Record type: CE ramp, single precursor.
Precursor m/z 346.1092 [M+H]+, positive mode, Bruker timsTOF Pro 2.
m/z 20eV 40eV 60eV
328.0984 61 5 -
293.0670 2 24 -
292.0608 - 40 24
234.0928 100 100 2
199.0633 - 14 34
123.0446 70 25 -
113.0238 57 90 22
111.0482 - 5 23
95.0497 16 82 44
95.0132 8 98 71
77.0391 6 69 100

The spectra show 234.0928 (C13H13FNO2+) as the strongest signal at low energy, with 77.0391 (C6H5+) taking its place at high energy.
1. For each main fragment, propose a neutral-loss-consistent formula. 328.0984 C18H15FNO4+, 293.0670 C17H11NO4+, 292.0608 C17H10NO4+, 234.0928 C13H13FNO2+, 199.0633 C12H9NO2+, 123.0446 C7H7O2+, 113.0238 C5H5O3+, 111.0482 C6H6FN+
2. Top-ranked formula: C18H16FNO5
3. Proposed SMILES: COc1ccccc1Oc1ccc(NC(=O)C2(C(=O)O)CC2)cc1F
